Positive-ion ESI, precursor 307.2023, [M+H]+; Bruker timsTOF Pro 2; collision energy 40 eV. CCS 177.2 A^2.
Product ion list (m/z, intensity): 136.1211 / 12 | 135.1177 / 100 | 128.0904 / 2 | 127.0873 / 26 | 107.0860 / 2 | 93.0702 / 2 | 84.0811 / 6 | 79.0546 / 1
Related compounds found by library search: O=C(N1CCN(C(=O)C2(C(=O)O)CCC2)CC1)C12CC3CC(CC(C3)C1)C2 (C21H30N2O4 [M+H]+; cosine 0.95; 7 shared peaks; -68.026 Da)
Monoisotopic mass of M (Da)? 306.1943
From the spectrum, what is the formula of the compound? C17H26N2O3
rdbe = 6
Substance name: (1-carbamoylpyrrolidin-2-yl)methyl adamantane-1-carboxylate
Structural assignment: NC(=O)N1CCCC1COC(=O)C12CC3CC(CC(C3)C1)C2
